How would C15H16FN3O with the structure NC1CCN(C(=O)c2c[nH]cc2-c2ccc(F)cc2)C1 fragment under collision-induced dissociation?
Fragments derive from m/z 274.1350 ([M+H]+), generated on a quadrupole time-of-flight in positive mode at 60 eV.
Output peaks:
above 30% of base peak: 133.0455
5-30%: 140.0500 [C10H6N+], 159.0485 [C10H6FN+], 160.0568 [C10H7FN+]
below 5%: 107.0296, 158.0406 [C10H5FN+], 188.0517 [C11H7FNO+]
Ion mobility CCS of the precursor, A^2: 162.0
